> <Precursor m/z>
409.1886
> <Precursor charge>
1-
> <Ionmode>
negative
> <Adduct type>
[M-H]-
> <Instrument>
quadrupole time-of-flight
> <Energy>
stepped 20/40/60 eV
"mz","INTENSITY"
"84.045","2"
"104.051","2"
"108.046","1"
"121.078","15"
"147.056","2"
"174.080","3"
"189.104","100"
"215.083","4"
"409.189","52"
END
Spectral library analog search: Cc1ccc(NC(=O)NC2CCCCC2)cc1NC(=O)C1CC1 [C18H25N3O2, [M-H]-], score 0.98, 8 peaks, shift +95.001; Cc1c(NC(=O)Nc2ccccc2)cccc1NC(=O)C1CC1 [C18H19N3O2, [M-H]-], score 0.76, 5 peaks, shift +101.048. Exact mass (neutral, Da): 410.1954. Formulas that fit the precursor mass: C15H32ClN6O3P (-0.8 ppm), C22H26N4O4 (+1.1 ppm), C17H26F4N4O3 (+4.3 ppm), C20H25F3N4O2 (+7.1 ppm); 103 CHNOPSFCl formulas within 10 ppm. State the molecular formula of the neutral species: C22H26N4O4. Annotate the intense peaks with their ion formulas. 215.083 C12H11N2O2-; 189.104 C11H13N2O-; 174.080 C10H10N2O-; 121.078 C7H9N2-. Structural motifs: amide, urea, benzene ring, piperidine, furan. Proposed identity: N-[3-({[1-(furan-3-carbonyl)piperidin-4-yl]carbamoyl}amino)-4-methylphenyl]cyclopropanecarboxamide. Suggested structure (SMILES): c1(NC(=O)C2CC2)ccc(C)c(NC(=O)NC2CCN(C(=O)c3ccoc3)CC2)c1.
